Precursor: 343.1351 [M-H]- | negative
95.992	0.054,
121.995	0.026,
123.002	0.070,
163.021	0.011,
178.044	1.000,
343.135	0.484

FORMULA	C16H20N6OS
NAME	2-ethyl-N-{[5-(oxan-4-yl)-4H-1,2,4-triazol-3-yl]methyl}thieno[2,3-d]pyrimidin-4-amine
SMILES	CCc1nc(NCc2nnc(C3CCOCC3)[nH]2)c2ccsc2n1
INSTRUMENT	Bruker timsTOF Pro 2
COLLISION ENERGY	20/40/60 eV combined
CCS	193.8
